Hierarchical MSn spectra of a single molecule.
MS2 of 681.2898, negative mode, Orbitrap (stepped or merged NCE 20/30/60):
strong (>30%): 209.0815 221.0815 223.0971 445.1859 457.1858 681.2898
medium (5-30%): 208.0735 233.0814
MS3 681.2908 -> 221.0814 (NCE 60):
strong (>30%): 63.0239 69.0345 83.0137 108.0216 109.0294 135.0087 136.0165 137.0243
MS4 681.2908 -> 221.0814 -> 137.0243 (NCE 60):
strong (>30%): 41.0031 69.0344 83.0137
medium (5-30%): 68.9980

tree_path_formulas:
C37H45O12- -(C25H32O8)-> C12H13O4-
1. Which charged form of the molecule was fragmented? [M-H]-
2. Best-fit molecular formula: C37H46O12
3. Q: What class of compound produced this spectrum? Linear diarylheptanoids
4. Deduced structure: CCCC(=O)c1c(O)c(Cc2c(O)c(Cc3c(O)c(C)c(OC)c(C(=O)CCC)c3O)c(O)c(C(=O)C(C)CC)c2O)c(O)c(C)c1OC
5. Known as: Agrimol B
